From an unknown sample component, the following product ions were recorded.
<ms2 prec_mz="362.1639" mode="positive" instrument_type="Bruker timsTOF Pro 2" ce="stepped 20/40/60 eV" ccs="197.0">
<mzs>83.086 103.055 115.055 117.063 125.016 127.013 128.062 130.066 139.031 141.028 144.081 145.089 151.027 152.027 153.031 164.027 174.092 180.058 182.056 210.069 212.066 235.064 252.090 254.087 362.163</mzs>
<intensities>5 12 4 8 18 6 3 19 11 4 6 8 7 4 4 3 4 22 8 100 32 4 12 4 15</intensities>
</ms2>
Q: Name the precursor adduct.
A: [M+H]+
Q: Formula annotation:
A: C19H24ClN3O2
Q: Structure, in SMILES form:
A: Clc1ccc(C2CN(Cc3noc(C4CCCCC4)n3)CCO2)cc1
